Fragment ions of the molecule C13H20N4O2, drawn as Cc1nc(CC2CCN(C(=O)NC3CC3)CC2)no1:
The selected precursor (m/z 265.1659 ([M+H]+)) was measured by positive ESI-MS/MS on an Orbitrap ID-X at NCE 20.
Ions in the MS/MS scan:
SMALL [below 5%]	182.129
MEDIUM [5-30%]	123.091
LARGE [above 30% of base peak]	166.097, 208.108
